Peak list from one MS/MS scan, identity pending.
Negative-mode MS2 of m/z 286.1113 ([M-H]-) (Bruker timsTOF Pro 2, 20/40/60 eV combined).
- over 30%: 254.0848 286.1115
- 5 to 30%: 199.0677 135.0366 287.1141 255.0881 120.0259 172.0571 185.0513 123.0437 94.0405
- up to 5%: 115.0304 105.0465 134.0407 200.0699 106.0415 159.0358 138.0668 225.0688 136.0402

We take [M-H]-, so the intact neutral weighs 286.1113 + 1.0073 = 287.1186 Da.
We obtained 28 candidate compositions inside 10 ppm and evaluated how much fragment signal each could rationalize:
C14H14FN5O +1.2 ppm, 87%
C11H15F2N5O2 -2.8 ppm, 78%
C9H17N7O2S +7.4 ppm, 86%
Fragment-based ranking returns C14H14FN5O; error = +1.2 ppm, RDBE = 10.
Going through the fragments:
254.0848 C13H9FN5-, loss of methanol (CH4O)
199.0677 C12H8FN2-, loss of C2H5N3O
185.0513 C11H6FN2-, loss of C3H7N3O
172.0571 C11H7FN-, loss of C3H6N4O
135.0366 C7H4FN2-, loss of C7H9N3O
123.0437 C5H5N3O-, loss of C9H8FN2
120.0259 C7H3FN-, loss of C7H10N4O
Identity: 2-fluoro-6-[(3S,4S)-3-methoxy-4-(1H-1,2,3-triazol-4-yl)pyrrolidin-1-yl]benzonitrile, C14H14FN5O, structure COC1CN(c2cccc(F)c2C#N)CC1c1c[nH]nn1.
